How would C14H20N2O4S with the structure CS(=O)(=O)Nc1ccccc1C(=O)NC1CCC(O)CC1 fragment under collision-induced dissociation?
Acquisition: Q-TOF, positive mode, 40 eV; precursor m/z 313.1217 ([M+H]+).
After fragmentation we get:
High (above 30% of base peak): 105.058 [C7H7N+], 119.037 [C7H5NO+], 120.044 [C7H6NO+], 134.061 [C8H8NO+], 198.023 [C8H8NO3S+]
Mid (5-30%): 81.070 [C6H9+], 104.049 [C7H6N+], 132.045 [C8H6NO+]
Collision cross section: 173.1
